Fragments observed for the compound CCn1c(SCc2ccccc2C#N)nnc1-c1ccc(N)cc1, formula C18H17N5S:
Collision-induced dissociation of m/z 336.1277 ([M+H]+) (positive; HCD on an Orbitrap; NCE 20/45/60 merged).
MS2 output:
strong (>30%): 192.0462 [C8H8N4S+] 219.0698 [C10H11N4S+] 336.1270 [C18H18N5S+]
medium (5-30%): 95.0601 116.0492 [C8H6N+] 119.0603 220.0775 [C10H12N4S+]
weak (<5%): 118.0525
